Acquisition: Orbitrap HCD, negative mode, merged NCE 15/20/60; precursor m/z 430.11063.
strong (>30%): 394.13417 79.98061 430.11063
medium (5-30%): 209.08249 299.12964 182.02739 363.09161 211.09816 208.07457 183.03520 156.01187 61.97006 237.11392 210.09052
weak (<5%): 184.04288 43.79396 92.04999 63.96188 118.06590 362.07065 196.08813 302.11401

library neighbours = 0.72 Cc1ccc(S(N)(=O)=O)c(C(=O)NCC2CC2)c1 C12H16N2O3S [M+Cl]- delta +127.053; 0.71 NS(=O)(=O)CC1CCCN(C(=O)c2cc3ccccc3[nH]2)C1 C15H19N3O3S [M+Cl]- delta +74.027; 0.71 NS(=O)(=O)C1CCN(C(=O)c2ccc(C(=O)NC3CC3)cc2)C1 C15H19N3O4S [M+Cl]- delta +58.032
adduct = [M+Cl]-
formula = C20H21N5O2S
fragments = 394.13417 C20H20N5O2S-; 363.09161 C19H15N4O2S-; 299.12964 C19H15N4-; 211.09816 C12H11N4-; 209.08249 C12H9N4-; 208.07457 C12H8N4-; 79.98061 H2NO2S-; 61.97006 NOS-
smiles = CC(Nc1nc(-c2cccnc2)nc2c1CCC2)c1cccc(S(N)(=O)=O)c1
